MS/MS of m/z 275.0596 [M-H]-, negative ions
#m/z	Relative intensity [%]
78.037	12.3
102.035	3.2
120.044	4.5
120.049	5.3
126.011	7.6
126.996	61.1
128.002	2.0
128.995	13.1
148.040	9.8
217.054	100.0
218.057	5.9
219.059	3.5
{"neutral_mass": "276.0666", "formula": "C14H13ClN2O2", "fragments": "148.040 C8H6NO2-, 126.996 C6H4ClO-, 120.044 C7H6NO-, 102.035 C7H4N-", "smiles": "O=C(COc1ccc(Cl)cc1)NCc1cccnc1", "name": "2-(4-chlorophenoxy)-N-[(pyridin-3-yl)methyl]acetamide", "instrument": "Bruker timsTOF Pro 2", "collision_energy": "20/40/60 eV combined", "ccs": "162.5"}
